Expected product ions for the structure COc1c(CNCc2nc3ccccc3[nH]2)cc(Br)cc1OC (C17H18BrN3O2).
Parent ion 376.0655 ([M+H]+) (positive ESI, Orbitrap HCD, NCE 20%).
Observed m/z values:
Ion m/z	Relative	Annotation
119.0603	38	C7H7N2+
131.0603	15	C8H7N2+
213.9626	24	C8H7BrO2+
228.9859	100	C9H10BrO2+
246.0123	6	C9H13BrNO2+
280.1208	74	C17H16N2O2+
359.0391	11	C17H16BrN2O2+
376.0657	54	C17H19BrN3O2+
